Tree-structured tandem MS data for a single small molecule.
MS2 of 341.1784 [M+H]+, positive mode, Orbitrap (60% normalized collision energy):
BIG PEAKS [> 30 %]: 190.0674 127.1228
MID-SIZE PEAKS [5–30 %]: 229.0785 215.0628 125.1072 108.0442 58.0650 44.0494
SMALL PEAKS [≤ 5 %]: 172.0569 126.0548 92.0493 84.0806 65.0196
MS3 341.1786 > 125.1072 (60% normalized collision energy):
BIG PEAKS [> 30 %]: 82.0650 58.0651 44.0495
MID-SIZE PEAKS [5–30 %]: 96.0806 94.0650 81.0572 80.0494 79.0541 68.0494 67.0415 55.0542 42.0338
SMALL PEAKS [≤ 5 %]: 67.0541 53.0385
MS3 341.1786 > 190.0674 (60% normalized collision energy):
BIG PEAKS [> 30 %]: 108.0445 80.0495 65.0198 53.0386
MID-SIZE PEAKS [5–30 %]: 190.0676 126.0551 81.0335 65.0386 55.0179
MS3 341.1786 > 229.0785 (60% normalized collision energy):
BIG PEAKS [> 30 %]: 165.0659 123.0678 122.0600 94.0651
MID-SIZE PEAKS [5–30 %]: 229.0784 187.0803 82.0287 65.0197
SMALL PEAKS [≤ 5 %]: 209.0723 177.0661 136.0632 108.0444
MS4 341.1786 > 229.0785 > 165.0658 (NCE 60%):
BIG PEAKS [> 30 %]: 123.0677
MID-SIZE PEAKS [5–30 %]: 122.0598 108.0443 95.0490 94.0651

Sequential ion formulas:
C16H23F2N4O2+ -(C9H10F2N2O2)-> C7H13N2+
C16H23F2N4O2+ -(C6H12N2)-> C10H11F2N2O2+ -(C2H2F2)-> C8H9N2O2+
Give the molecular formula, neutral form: C16H22F2N4O2
Structure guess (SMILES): CN1CC2CN(C(=O)NCc3cc(OCC(F)F)ccn3)CC2C1
